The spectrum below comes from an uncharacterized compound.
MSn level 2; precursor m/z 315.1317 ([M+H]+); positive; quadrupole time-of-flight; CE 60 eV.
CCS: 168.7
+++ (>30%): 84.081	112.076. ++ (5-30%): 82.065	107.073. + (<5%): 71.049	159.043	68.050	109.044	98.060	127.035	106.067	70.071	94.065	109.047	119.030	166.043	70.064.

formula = C15H17F3N2O2
smiles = Cc1c(NC(=O)C2CCCC(=O)N2C)cccc1C(F)(F)F
name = 1-methyl-N-[2-methyl-3-(trifluoromethyl)phenyl]-6-oxopiperidine-2-carboxamide
